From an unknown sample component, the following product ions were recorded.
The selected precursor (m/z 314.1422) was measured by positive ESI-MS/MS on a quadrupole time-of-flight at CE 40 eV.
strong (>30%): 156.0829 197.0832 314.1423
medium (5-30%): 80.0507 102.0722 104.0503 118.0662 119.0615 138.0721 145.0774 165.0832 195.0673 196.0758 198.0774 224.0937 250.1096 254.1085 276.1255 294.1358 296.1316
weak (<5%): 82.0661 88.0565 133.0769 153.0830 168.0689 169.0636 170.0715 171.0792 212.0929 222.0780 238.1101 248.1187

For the [M+H]+ case the neutral comes to 314.1422 - 1.0073 = 313.1349 Da.
Against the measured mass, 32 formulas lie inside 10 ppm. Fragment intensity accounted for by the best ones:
C16H16FN5O +3.3 ppm, 93%
C8H20FN7O3S +5.4 ppm, 85%
C15H20FNO5 +7.6 ppm, 79%
C11H25ClN3O3P +8.7 ppm, 67%
The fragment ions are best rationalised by C16H16FN5O (delta +3.3 ppm, RDBE 11).
Fragment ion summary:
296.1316 C16H15FN5+, loss of water (H2O)
294.1358 C16H16N5O+, loss of hydrogen fluoride (FH)
224.0937 C9H11FN5O+, loss of C7H6
198.0774 C10H8N5+, loss of C6H9FO
118.0662 C5H9FNO+, loss of C11H8N4
104.0503 C4H7FNO+, loss of C12H10N4
102.0722 C5H9FN+, loss of C11H8N4O
Bond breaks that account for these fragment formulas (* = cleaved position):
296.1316 *CC1CC(F)CN1c1ccc2nnc(-c3ccccc3)n2n1
294.1358 *C1CC(CO)N(c2ccc3nnc(-c4ccccc4)n3n2)C1
118.0662 *N1CC(F)CC1CO
102.0722 *CC1CC(F)CN1*
The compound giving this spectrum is [(2S,4S)-4-fluoro-1-{3-phenyl-[1,2,4]triazolo[4,3-b]pyridazin-6-yl}pyrrolidin-2-yl]methanol, C16H16FN5O, SMILES OCC1CC(F)CN1c1ccc2nnc(-c3ccccc3)n2n1.
